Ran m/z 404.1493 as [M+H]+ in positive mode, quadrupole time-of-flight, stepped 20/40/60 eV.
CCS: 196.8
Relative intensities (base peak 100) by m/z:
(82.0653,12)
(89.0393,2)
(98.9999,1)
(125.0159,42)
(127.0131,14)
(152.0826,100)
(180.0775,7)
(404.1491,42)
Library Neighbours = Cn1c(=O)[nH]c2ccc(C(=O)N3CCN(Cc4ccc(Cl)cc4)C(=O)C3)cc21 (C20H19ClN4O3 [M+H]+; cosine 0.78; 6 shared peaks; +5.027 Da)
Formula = C19H22ClN5O3
Rdbe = 11
Smiles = O=C(Cn1nc2n(c1=O)CCCC2)N1CCN(Cc2ccc(Cl)cc2)C(=O)C1
